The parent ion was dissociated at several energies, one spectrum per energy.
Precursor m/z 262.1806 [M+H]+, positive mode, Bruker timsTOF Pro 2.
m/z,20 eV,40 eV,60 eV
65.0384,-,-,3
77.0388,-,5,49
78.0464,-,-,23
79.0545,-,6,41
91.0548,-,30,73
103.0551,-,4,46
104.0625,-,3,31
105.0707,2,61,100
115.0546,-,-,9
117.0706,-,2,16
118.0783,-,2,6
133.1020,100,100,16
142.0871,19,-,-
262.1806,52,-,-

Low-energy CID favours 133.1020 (C10H13+), whereas high-energy CID favours 105.0707 (C8H9+).
fragments	142.0871 C7H12NO2+, 133.1020 C10H13+, 117.0706 C9H9+, 105.0707 C8H9+, 104.0625 C8H8+, 103.0551 C8H7+, 91.0548 C7H7+, 79.0545 C6H7+
formula	C16H23NO2
smiles	OC(=O)C(C)C1CN(Cc2cccc(CCC)c2)C1
